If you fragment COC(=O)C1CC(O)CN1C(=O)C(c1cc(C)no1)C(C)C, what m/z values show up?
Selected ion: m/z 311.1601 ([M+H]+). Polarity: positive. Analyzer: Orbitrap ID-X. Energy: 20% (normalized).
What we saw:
STRONG [> 30 %]:
86.060, 146.081, 251.139
MEDIUM [5–30 %]:
82.028, 128.070, 138.091, 279.134, 311.160
WEAK [≤ 5 %]:
68.049, 166.086
